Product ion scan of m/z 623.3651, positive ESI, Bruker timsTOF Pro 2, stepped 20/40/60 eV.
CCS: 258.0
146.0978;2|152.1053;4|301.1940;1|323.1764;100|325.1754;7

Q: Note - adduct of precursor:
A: [2M+Na]+
Q: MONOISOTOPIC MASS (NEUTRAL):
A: 300.1871
Q: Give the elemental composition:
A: C15H28N2O2S
Q: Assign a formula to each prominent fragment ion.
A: 323.1764 C15H28N2NaO2S+, 152.1053 C7H15NNaO+
Q: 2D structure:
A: CCSC1CCC(NC(=O)NC2CCCCC2CO)C1
